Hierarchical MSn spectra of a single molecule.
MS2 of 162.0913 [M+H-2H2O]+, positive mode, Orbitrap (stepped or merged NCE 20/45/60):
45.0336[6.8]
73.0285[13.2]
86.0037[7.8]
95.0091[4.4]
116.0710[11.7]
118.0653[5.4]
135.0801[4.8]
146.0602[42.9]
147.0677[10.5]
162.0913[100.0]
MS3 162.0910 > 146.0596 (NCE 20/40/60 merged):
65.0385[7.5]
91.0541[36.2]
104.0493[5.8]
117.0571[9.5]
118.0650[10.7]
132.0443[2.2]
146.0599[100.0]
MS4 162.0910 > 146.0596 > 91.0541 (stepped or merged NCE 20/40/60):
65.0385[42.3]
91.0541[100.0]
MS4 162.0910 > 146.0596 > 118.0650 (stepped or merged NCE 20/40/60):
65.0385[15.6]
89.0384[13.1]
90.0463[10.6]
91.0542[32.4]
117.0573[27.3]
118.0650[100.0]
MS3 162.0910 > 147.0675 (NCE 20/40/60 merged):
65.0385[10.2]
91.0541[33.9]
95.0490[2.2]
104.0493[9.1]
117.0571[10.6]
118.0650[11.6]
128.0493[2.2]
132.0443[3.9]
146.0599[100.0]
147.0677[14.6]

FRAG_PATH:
C10H12NO+ -(CH4)-> C9H8NO+ -(C2HNO)-> C7H7+
C10H12NO+ -(CH4)-> C9H8NO+ -(CO)-> C8H8N+
C10H12NO+ -(CH3)-> C9H9NO+
1. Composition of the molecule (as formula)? C10H15NO3
2. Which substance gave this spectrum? 1-cyclopentyl-5-oxopyrrolidine-3-carboxylic acid
3. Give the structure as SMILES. O=C(O)C1CC(=O)N(C2CCCC2)C1
